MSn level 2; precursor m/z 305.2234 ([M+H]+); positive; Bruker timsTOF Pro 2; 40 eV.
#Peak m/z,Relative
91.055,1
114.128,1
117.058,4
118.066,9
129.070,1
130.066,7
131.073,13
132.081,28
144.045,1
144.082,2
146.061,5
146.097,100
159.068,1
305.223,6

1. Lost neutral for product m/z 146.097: C8H17NO2
2. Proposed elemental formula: C18H28N2O2
3. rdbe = 6
4. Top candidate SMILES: CCC(NC(=O)C1CCN(C)c2ccccc21)C(O)C(C)C
